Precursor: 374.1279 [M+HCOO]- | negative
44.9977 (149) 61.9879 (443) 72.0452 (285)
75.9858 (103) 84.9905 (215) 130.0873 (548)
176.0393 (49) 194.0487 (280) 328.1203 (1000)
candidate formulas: C15H23NO5S (0.0 ppm), C11H19F4N5S (-0.1 ppm), C8H18ClF2N9O (+1.8 ppm), C14H21FN3O3P (-2.3 ppm), C16H16FN5O2 (+2.7 ppm); 22 CHNOPSFCl formulas within 5 ppm
formula: C15H23NO5S
fragments: 194.0487 C6H12NO4S-; 176.0393 C6H10NO3S-; 130.0873 C6H12NO2-; 75.9858 CH2NOS-; 72.0452 C3H6NO-
smiles: O1CCC(O)(CNS(=O)(=O)CCc2ccc(OC)cc2)CC1
instrument: Orbitrap ID-X
collision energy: NCE 15/20/60 merged
